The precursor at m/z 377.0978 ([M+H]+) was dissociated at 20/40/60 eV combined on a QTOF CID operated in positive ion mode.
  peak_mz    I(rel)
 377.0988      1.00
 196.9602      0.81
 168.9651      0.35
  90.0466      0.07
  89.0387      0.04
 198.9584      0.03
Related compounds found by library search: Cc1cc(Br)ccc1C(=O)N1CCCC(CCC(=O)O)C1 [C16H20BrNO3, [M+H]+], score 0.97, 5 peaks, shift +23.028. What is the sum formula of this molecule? C17H21BrN4O. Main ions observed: 196.9602 C8H6BrO+; 168.9651 C7H6Br+; 90.0466 C7H6+; 89.0387 C7H5+. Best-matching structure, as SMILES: Cc1cc(C(=O)N2CCn3c(CC(C)C)nnc3C2)ccc1Br.
